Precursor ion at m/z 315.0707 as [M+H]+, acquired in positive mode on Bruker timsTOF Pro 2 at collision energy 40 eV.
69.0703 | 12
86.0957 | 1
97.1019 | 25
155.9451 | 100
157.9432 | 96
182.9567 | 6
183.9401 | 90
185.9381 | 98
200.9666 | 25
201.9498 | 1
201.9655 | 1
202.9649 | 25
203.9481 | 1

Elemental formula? C13H19BrN2O2
Assign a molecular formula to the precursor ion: C13H20BrN2O2+
What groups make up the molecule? amide; alcohol; pyridine; aryl bromide
What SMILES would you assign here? CC(C)(C)C(CCO)NC(=O)c1ccc(Br)cn1
